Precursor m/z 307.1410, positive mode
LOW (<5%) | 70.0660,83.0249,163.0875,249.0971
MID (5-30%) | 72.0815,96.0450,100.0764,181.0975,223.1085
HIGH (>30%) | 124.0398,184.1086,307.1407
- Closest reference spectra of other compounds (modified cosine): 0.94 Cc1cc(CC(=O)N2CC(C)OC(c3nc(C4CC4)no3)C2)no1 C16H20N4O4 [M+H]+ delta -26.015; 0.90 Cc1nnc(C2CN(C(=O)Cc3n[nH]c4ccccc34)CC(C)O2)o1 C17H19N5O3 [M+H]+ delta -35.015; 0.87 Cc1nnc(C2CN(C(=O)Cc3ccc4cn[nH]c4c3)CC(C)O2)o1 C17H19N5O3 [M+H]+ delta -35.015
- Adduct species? [M+H]+
- Formula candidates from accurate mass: C14H18N4O4 (+3.0 ppm), C12H23FN4S2 (-3.6 ppm), C12H20F2N4OS (+3.7 ppm); 29 CHNOPSFCl formulas within 10 ppm
- Top-ranked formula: C14H18N4O4
- Annotated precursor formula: C14H19N4O4+
- Is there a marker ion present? 100.0764 = methylene-morpholinium
- Which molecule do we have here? 2-(5-methyl-1,2-oxazol-3-yl)-1-[(2R,6R)-2-methyl-6-(3-methyl-1,2,4-oxadiazol-5-yl)morpholin-4-yl]ethan-1-one
- SMILES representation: Cc1noc(C2CN(C(=O)Cc3cc(C)on3)CC(C)O2)n1
- MS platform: Bruker timsTOF Pro 2
- Which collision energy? 20/40/60 eV combined
- CCS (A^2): 161.9
